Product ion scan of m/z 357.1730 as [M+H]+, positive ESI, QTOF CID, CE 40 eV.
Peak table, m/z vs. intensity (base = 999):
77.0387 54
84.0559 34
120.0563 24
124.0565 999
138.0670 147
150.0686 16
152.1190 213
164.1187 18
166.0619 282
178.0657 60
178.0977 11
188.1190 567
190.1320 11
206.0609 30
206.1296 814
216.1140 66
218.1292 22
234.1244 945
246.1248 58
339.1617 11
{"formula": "C19H21FN4O2", "smiles": "O=C(Nc1cc(C2CCCC2)[nH]n1)C1CC(=O)N(c2ccccc2F)C1"}
